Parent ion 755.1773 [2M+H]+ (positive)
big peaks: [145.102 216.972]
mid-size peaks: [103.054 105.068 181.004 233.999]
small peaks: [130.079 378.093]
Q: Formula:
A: C19H20ClNO3S
Q: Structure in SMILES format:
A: C1CC1C(CNC(=O)c1cc(S(C)(=O)=O)ccc1Cl)c1ccccc1
Q: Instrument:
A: Bruker timsTOF Pro 2
Q: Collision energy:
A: 60 eV
Q: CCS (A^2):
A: 263.6
